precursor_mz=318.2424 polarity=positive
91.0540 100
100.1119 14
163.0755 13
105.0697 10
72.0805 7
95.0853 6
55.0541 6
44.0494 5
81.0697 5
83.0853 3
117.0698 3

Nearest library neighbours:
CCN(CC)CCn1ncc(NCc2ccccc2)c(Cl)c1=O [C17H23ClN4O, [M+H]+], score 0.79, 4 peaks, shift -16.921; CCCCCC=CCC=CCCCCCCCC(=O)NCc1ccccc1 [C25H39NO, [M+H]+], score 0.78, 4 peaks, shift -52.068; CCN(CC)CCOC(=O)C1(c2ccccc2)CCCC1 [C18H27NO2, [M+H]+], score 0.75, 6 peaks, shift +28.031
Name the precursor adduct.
[M+H]+
From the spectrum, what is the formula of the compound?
C20H31NO2
Rings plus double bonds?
6
Which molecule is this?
drofenine
Canonical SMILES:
CCN(CC)CCOC(=O)C(c1ccccc1)C1CCCCC1
Which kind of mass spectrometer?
Orbitrap ID-X
Which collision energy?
60% (normalized)
